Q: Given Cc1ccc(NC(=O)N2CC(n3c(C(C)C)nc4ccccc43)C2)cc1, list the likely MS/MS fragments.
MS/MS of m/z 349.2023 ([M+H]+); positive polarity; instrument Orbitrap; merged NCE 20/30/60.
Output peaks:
mz,intensity,formula
56.0493,51,C3H6N+
161.1072,50,C10H13N2+
187.1230,4,C12H15N2+
349.2024,100,C21H25N4O+
